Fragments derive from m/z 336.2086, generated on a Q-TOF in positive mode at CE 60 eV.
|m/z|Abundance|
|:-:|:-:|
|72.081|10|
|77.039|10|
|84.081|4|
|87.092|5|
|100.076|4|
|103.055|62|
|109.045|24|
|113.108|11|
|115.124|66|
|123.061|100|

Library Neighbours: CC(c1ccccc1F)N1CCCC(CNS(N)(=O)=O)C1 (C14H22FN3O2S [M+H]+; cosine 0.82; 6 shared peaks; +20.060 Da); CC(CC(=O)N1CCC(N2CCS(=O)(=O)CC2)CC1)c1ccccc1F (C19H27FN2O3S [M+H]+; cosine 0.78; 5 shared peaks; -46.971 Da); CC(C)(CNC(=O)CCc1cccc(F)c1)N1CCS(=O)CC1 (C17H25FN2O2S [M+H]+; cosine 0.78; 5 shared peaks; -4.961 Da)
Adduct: [M+H]+
Formula: C18H26FN3O2
Fragments: 123.061 C8H8F+, 115.124 C6H15N2+, 113.108 C6H13N2+, 109.045 C7H6F+, 100.076 C5H10NO+, 87.092 C4H11N2+, 84.081 C5H10N+, 72.081 C4H10N+
Smiles: CCN1CCN(C(=O)CNC(=O)CC(C)c2ccccc2F)CC1
Name: N-[2-(4-ethylpiperazin-1-yl)-2-oxoethyl]-3-(2-fluorophenyl)butanamide
